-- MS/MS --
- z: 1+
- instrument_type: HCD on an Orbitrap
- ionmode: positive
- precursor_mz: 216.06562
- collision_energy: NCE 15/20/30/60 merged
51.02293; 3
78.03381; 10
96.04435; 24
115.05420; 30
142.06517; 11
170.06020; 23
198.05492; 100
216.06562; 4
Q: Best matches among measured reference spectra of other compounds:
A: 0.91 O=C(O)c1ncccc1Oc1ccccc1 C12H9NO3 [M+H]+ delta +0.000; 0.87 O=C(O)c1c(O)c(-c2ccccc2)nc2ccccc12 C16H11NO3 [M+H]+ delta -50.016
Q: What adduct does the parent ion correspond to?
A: [M+H]+
Q: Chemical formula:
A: C12H9NO3
Q: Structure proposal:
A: O=C(O)c1ccccc1Oc1ccccn1
Q: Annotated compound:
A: 2-(pyridin-2-yloxy)benzoic acid
